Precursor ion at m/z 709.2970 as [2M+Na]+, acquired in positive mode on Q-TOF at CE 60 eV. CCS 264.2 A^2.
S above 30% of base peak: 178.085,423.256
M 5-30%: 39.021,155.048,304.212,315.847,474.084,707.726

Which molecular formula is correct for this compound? C18H21N3O4. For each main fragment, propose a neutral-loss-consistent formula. 178.085 C8H13NNaO2+. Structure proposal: O=C(O)CCN(C(=O)c1ccc(-n2cccn2)cc1)C1CCOCC1.
